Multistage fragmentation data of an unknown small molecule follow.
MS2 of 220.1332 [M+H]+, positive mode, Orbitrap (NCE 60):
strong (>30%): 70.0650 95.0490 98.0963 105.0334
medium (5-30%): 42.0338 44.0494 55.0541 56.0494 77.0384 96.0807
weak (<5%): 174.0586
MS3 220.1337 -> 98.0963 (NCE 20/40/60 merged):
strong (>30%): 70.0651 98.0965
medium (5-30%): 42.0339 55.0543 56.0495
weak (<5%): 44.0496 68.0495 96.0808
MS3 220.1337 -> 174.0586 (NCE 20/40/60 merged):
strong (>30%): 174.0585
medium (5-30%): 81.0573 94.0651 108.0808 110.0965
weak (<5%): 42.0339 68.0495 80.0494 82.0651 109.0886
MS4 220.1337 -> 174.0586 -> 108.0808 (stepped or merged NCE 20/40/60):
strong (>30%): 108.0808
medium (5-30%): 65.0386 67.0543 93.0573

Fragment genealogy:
C13H18NO2+ -(C7H6O2)-> C6H12N+
- From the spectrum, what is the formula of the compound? C13H17NO2
- Compound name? (S)-UFR2709
- SMILES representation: CN1CCCC1COC(=O)c1ccccc1
